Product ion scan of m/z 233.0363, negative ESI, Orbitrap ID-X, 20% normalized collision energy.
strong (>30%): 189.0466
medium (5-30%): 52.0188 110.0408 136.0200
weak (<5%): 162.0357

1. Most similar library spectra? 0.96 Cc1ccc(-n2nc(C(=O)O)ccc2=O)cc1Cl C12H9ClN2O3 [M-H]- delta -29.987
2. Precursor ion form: [M-H]-
3. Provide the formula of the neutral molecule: C11H7FN2O3
4. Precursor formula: C11H6FN2O3-
5. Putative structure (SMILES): O=C(O)c1ccc(=O)n(-c2ccc(F)cc2)n1
